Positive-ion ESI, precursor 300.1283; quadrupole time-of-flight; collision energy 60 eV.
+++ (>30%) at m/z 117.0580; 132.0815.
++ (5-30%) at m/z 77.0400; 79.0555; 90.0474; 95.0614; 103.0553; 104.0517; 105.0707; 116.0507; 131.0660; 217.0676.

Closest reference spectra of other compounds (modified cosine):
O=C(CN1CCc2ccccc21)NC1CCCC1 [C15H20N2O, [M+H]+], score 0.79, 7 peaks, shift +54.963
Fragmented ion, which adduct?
[M+H]+
What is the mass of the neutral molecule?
299.1205
Top-ranked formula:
C15H17N5S
Can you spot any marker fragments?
77.0400 = phenyl
Name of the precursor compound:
3-(4-ethylphenyl)-5-{[2-(1H-pyrazol-1-yl)ethyl]sulfanyl}-4H-1,2,4-triazole
SMILES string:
CCc1ccc(-c2nnc(SCCn3cccn3)[nH]2)cc1
